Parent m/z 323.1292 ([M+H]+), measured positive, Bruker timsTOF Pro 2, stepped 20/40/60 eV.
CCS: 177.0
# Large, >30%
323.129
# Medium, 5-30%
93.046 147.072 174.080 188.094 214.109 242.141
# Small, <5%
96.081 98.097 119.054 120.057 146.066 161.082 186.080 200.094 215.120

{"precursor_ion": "C13H19N6O2S+", "formula": "C13H18N6O2S", "smiles": "NS(=O)(=O)CC1CCN(c2cncc(-n3cccn3)n2)CC1"}
